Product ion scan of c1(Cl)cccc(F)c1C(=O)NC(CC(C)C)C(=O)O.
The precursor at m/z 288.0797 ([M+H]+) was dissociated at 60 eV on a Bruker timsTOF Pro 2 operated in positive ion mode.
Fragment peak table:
[74.0150,10.7],
[93.0134,6.6],
[94.0212,5.2],
[108.9845,44.7],
[128.9903,100.0],
[156.9858,60.8]
